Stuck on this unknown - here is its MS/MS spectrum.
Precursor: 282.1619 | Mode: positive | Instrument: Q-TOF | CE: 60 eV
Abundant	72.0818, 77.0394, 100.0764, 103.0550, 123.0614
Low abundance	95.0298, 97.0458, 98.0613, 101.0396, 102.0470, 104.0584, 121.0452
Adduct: [M+H]+. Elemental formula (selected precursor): C14H21FN3O2+. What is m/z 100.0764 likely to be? C5H10NO+. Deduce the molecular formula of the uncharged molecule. C14H20FN3O2. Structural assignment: C(N)(=O)C(C)(C)CNC(=O)NCCc1ccc(F)cc1.
